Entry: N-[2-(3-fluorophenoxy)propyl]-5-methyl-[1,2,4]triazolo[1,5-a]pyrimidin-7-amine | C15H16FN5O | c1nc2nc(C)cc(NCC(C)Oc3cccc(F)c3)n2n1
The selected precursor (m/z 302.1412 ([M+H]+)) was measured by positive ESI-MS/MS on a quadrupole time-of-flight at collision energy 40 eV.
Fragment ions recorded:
+++ above 30% of base peak:
122.0592 149.0701
++ 5-30%:
108.0437 109.0514 125.0402 [C7H6FO+] 135.0669 [C6H7N4+] 163.0983 190.1093
Ion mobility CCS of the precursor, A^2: 168.5
